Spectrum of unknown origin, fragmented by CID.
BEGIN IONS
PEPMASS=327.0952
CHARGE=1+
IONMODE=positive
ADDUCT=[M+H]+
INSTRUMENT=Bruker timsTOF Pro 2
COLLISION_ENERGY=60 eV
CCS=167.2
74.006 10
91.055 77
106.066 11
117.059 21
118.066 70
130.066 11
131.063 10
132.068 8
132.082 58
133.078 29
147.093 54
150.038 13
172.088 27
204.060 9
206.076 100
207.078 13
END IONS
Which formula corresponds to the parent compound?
C13H18N4O2S2
Molecular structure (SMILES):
Cc1ccc(-c2nnc(SCCNS(C)(=O)=O)n2C)cc1
Structure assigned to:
N-(2-{[4-methyl-5-(4-methylphenyl)-4H-1,2,4-triazol-3-yl]sulfanyl}ethyl)methanesulfonamide
